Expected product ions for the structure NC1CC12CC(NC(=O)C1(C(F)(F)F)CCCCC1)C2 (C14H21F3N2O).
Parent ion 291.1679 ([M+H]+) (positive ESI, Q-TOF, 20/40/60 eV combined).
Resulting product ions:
**dominant [over 30%]** 131.068 / 262.142 / 291.168
**intermediate [5 to 30%]** 91.055 / 96.082 / 109.046 / 111.061 / 151.074
**minor [up to 5%]** 67.055 / 85.045 / 95.030 / 103.036
